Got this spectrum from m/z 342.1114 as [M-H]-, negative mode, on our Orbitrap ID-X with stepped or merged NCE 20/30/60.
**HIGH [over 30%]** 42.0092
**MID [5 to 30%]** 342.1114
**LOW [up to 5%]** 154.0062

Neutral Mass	343.1200
Formula	C17H18ClN5O
Smiles	CCn1nnnc1NCc1cc(Cl)ccc1OCc1ccccc1
